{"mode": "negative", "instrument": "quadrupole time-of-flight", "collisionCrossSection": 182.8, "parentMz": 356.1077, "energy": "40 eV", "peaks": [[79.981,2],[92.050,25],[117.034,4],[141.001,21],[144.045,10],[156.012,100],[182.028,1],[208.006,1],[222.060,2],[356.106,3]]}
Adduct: [M-H]-
Formula: C18H19N3O3S
Smiles: O=C1CC(NS(=O)(=O)c2ccccc2)C(c2cccnc2)N1C1CC1
